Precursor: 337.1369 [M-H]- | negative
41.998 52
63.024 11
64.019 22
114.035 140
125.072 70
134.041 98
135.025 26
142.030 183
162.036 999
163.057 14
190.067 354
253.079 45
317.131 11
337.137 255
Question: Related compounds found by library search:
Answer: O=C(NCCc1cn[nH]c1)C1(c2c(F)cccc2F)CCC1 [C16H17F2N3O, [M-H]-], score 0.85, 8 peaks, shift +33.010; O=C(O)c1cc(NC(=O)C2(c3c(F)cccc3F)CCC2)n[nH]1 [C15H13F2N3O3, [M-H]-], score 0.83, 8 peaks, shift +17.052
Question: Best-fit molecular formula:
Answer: C17H20F2N2O3
Question: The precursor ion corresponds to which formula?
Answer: C17H19F2N2O3-
Question: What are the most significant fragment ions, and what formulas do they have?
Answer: 190.067 C11H9FNO-; 162.036 C9H5FNO-; 125.072 C6H9N2O-; 41.998 CNO-
Question: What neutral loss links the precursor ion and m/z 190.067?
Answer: C6H10FNO2
Question: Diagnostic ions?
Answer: 41.998 = cyanate
Question: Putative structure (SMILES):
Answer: C1CC(O)(C(N)=O)CCN1C(=O)C1(c2ccc(F)cc2F)CCC1
Question: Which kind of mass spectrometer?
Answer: Orbitrap ID-X, MSn scans merged into one pseudo-MS2
Question: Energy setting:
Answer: NCE 20/30/40/60 merged
